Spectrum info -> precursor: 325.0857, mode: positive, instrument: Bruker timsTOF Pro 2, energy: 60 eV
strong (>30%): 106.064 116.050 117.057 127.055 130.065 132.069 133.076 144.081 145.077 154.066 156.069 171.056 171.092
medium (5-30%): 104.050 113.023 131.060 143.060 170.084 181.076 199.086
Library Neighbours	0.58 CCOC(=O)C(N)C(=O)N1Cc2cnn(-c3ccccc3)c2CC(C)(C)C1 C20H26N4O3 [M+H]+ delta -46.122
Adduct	[M+H]+
Neutral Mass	324.0780
Candidate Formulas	C14H16N2O5S (+1.3 ppm), C7H19ClF2N6S2 (+4.6 ppm), C6H19Cl2FN8S (-9.3 ppm); 86 CHNOPSFCl formulas within 10 ppm
Formula	C14H16N2O5S
Fragments	171.092 C11H11N2+, 154.066 C11H8N+, 145.077 C9H9N2+, 144.081 C10H10N+, 133.076 C8H9N2+, 130.065 C9H8N+, 117.057 C8H7N+, 116.050 C8H6N+
Smiles	CS(=O)(=O)N1CCc2c(NC(=O)C3CC3C(=O)O)cccc21
